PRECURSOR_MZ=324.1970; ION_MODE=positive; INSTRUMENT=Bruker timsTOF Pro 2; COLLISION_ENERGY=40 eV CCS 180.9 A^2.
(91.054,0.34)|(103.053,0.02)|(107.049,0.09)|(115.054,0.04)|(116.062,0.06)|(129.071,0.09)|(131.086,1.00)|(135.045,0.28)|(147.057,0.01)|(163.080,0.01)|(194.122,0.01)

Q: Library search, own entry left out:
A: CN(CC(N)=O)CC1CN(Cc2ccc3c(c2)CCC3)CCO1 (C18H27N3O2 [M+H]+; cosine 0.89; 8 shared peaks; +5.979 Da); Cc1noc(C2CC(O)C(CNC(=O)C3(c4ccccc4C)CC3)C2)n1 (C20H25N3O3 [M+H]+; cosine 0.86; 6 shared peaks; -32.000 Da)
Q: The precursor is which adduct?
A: [M+H]+
Q: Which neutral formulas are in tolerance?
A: C18H26FNO3 (+0.2 ppm), C21H25NO2 (+3.7 ppm), C11H23F2N7O2 (+4.9 ppm); 20 CHNOPSFCl formulas within 10 ppm
Q: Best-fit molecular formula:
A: C21H25NO2
Q: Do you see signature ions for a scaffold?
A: 91.054 = benzyl/tropylium
Q: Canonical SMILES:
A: CCCN(Cc1ccc(C(=O)O)cc1)C1CCc2ccccc2C1
